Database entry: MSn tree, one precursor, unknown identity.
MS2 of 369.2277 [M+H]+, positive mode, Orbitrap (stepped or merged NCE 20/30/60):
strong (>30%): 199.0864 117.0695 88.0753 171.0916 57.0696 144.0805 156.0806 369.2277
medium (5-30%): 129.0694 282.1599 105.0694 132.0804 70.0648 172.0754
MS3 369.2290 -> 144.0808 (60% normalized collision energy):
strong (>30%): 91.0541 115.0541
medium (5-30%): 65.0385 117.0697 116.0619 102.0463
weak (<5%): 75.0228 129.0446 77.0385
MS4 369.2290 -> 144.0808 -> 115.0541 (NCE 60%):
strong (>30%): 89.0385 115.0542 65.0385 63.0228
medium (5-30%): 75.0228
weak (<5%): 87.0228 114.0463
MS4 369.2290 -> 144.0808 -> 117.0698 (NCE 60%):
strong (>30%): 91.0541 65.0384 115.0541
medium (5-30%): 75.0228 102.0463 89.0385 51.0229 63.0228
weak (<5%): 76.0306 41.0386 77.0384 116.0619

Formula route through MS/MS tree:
C21H29N4O2+ -(C11H19N3O2)-> C10H10N+ -(CH3N)-> C9H7+
C21H29N4O2+ -(C11H19N3O2)-> C10H10N+ -(CHN)-> C9H9+
FORMULA: C21H28N4O2
SMILES: Cc1ccc(C(CNc2oc(C(C)(C)C)nc2C#N)N2CCOCC2)cc1
